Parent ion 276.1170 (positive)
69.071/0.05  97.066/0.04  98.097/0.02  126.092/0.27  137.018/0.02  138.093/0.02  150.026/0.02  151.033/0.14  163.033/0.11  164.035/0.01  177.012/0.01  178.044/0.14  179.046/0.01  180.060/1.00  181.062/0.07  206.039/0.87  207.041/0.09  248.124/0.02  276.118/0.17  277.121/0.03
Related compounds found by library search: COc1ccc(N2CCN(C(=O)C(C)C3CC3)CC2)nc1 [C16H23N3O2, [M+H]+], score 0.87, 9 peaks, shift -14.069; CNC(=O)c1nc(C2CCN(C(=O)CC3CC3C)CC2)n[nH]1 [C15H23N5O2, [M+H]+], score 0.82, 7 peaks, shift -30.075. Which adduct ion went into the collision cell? [M+H]+. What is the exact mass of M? 275.1092. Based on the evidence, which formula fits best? C14H17N3OS. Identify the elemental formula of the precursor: C14H18N3OS+. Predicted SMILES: CC(C(=O)N1CCc2c(sc(N)c2C#N)C1)C1CC1. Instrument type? Bruker timsTOF Pro 2. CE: 20 eV. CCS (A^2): 168.2.
